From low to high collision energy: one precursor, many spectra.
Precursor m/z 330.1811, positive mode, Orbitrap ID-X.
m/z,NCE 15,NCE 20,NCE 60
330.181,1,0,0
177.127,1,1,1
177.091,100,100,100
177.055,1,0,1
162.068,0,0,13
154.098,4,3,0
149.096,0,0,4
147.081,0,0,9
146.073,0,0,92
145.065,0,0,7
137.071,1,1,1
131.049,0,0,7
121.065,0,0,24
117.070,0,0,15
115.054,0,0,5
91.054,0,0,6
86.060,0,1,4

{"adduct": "[M+H]+", "fragments": "177.091 C11H13O2+; 162.068 C10H10O2+; 146.073 C10H10O+; 121.065 C8H9O+; 117.070 C9H9+", "formula": "C18H23N3O3", "smiles": "COc1cc2c(cc1OC)C(NC(=O)CCCn1cccn1)CC2"}
